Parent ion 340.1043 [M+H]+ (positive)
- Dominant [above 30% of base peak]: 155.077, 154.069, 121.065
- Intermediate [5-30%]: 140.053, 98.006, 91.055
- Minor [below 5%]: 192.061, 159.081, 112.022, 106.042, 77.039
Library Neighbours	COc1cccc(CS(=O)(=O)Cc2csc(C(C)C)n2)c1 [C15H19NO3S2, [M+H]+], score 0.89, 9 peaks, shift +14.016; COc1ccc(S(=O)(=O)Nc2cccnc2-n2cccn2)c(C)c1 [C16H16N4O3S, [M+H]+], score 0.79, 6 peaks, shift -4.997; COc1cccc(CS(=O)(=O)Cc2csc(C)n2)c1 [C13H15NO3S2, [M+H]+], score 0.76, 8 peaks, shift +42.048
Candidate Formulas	C16H21NO3S2 (+2.2 ppm), C12H22Cl2F3NO2 (-2.8 ppm), C14H18FN5S2 (-5.1 ppm), C16H18FNO4S (+8.7 ppm), C14H20F3NOS2 (+9.4 ppm); 72 CHNOPSFCl formulas within 10 ppm
Formula	C16H21NO3S2
Groups	sulfone; methoxy; benzene ring; thiazole
Smiles	COc1cccc(CS(=O)(=O)Cc2csc(C(C)(C)C)n2)c1
Instrument	Bruker timsTOF Pro 2
Collision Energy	40 eV
Ccs	171.8
